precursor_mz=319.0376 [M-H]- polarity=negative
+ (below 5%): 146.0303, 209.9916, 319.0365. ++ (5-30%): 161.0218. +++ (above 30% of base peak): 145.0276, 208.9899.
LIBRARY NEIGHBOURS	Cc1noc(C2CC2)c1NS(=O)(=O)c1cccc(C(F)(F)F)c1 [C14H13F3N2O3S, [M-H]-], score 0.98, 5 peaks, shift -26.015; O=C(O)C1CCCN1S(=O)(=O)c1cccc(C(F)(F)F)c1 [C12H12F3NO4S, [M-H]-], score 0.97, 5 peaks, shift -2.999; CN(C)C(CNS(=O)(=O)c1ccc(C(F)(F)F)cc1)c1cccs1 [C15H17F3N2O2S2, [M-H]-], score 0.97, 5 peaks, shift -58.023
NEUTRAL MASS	320.0442
CANDIDATE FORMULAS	C12H11F3N2O3S (+2.0 ppm), C11H14Cl2F4N2 (-6.7 ppm), C20H10F2S (-7.0 ppm), C9H15F2O8P (-7.4 ppm); 94 CHNOPSFCl formulas within 10 ppm
FORMULA	C12H11F3N2O3S
SMILES	Cc1noc(C)c1NS(=O)(=O)c1ccc(C(F)(F)F)cc1
INSTRUMENT	Bruker timsTOF Pro 2
COLLISION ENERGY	20/40/60 eV combined
CCS	160.6
